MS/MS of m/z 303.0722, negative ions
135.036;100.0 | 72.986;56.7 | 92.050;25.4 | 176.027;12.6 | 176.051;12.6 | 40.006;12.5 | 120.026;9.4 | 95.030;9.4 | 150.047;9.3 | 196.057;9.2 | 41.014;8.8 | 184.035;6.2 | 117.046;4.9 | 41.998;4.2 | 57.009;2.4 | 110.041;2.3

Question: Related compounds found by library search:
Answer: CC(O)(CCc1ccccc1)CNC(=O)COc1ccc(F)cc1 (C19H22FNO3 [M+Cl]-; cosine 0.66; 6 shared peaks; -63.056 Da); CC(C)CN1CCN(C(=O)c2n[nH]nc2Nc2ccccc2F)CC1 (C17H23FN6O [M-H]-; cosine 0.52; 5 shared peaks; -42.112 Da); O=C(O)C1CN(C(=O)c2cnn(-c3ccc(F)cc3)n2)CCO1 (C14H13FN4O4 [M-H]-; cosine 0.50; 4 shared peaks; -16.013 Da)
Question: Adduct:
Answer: [M-H]-
Question: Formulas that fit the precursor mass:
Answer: C8H21ClN4O2S2 (+0.1 ppm), C14H13FN4OS (+0.2 ppm), C13H12N4O5 (-4.3 ppm), C9H13F5N4S (+4.5 ppm); 28 CHNOPSFCl formulas within 5 ppm
Question: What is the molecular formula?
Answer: C14H13FN4OS
Question: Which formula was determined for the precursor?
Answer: C14H12FN4OS-
Question: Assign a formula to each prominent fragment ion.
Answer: 92.050 C6H6N-; 72.986 CHN2S-; 40.006 CN2-
Question: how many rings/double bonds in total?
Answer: 10
Question: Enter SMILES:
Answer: O=C(NNC(=S)Nc1ccc(F)cc1)Nc1ccccc1
Question: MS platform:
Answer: Orbitrap ID-X
Question: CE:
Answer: 60% (normalized)
